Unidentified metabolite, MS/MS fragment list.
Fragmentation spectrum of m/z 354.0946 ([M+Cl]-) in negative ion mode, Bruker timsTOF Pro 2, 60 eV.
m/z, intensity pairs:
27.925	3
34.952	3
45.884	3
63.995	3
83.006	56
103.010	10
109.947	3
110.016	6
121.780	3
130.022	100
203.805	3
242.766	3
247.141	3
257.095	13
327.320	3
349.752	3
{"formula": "C12H16F3N5O2", "smiles": "CN1C(=O)CCC1CC(=O)NCC(n1cncn1)C(F)(F)F"}
